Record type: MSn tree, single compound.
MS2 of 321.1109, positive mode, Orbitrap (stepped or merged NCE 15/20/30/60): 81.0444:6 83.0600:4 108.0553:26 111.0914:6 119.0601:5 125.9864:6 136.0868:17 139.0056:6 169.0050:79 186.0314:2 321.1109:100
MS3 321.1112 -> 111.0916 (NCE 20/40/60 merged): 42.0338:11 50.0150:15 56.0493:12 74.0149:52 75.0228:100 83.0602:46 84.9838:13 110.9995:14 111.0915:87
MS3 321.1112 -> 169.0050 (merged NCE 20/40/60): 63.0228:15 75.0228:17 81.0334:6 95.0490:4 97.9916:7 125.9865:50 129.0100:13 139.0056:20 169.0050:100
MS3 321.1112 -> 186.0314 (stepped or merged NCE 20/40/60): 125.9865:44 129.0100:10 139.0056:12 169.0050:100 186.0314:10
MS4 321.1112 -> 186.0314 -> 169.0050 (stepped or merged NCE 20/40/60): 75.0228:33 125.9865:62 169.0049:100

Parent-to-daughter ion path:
C15H18ClN4O2+ -(C9H7ClN2O2)-> C6H11N2+
C15H18ClN4O2+ -(C7H12N4)-> C8H6ClO2+
C15H18ClN4O2+ -(C7H9N3)-> C8H9ClNO2+ -(H3N)-> C8H6ClO2+
1. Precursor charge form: [M+H]+
2. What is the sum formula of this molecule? C15H17ClN4O2
3. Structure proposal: CCn1ncc(C=NNC(=O)c2cc(Cl)ccc2OC)c1C
